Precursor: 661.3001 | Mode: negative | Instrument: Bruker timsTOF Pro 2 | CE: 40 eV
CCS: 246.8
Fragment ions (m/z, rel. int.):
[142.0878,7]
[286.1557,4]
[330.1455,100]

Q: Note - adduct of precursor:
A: [2M-H]-
Q: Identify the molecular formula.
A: C17H21N3O4
Q: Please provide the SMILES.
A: Cn1c(=O)n(CC(=O)NC2(C(=O)O)CCCCC2)c2ccccc21
Q: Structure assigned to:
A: 1-[2-(3-methyl-2-oxo-2,3-dihydro-1H-1,3-benzodiazol-1-yl)acetamido]cyclohexane-1-carboxylic acid
